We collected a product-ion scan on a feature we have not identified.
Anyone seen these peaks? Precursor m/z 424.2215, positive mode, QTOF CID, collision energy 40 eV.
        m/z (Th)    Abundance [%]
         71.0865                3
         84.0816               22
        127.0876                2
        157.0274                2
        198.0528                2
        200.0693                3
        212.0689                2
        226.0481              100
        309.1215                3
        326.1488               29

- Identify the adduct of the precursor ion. [M+H]+
- Suggest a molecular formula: C22H28F3N3O2
- Suggested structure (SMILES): FC(F)(F)c1ccc2c(c1)cc(C(=O)NC1CCN(C(=O)C(CC)CC)CC1)n2C
